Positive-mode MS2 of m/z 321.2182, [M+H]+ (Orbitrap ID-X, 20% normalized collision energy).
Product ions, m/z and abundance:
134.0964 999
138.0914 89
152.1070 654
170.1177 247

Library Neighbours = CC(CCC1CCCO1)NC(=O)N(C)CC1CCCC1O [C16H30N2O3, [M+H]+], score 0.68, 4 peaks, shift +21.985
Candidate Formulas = C15H29FN2O4 (-0.7 ppm), C16H33O4P (-2.3 ppm), C18H28N2O3 (+2.9 ppm); 7 CHNOPSFCl formulas within 5 ppm
Formula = C18H28N2O3
Precursor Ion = C18H29N2O3+
Name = Dap-NE
Smiles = COC(C1CCCN1)C(C)C(=O)NC(C)C(O)c1ccccc1
